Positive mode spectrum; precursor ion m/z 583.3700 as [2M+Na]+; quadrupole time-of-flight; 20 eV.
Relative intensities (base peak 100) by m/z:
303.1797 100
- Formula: C14H24N4O2
- Assign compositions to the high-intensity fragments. 303.1797 C14H24N4NaO2+
